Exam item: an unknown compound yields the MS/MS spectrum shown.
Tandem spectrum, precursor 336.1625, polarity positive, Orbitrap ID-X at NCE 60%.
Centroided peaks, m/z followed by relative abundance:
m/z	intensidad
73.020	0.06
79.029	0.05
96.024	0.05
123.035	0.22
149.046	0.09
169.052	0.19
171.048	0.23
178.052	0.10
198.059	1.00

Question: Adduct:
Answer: [M+H]+
Question: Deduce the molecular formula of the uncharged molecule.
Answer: C16H19F2N5O
Question: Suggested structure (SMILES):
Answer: N1(c2ccc3nnc(C(F)F)n3n2)CC2(CCOCC2)C1C1CC1
